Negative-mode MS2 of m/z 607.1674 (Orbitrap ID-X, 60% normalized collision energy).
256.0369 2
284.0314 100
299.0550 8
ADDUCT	[M-H]-
FORMULA	C28H32O15
FRAGMENTS	299.0550 C16H11O6-; 284.0314 C15H8O6-
NP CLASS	Shikimates and Phenylpropanoids > Flavonoids > Flavones
NAME	diosmin
SMILES	COc1ccc(-c2cc(=O)c3c(O)cc(OC4OC(COC5OC(C)C(O)C(O)C5O)C(O)C(O)C4O)cc3o2)cc1O
REPORTED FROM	Citrus reticulata, Citrus deliciosa, Pratia nummularia and others
